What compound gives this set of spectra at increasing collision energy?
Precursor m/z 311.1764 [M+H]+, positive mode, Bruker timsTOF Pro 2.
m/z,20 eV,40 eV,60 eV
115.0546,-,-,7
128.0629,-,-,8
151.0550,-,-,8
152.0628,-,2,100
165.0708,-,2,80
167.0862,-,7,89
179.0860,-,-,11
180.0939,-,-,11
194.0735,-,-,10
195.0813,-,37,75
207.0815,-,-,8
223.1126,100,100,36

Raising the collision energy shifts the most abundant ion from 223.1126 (C16H15O+) to 152.0628 (C12H8+).
Q: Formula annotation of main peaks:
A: 223.1126 C16H15O+; 195.0813 C14H11O+; 194.0735 C14H10O+; 180.0939 C14H12+; 179.0860 C14H11+; 167.0862 C13H11+; 165.0708 C13H9+; 152.0628 C12H8+
Q: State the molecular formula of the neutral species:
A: C19H22N2O2
Q: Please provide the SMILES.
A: CNCC(=O)NCc1ccc(-c2ccc3c(c2)CCCO3)cc1
